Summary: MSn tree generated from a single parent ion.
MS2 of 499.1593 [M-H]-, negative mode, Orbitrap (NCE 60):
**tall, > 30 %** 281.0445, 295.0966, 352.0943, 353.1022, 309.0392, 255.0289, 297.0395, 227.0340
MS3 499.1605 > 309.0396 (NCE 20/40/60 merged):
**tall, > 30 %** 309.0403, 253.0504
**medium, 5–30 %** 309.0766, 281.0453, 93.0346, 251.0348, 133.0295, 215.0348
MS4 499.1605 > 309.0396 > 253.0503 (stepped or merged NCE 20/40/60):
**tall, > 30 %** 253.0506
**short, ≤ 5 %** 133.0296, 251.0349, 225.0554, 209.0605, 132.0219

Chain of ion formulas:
C26H27O10- -(C9H18O4)-> C17H9O6- -(C2O2)-> C15H9O4-
Anyone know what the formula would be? C26H28O10. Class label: Phenylpropanoids and polyketides / Flavonoids. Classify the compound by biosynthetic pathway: Shikimates and Phenylpropanoids / Flavonoids / Flavonols. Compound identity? Baohuoside II. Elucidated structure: CC(C)=CCc1c(O)cc(O)c2c(=O)c(OC3OC(C)C(O)C(O)C3O)c(-c3ccc(O)cc3)oc12. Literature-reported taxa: Epimedium sagittatum, Epimedium wushanense, among others.
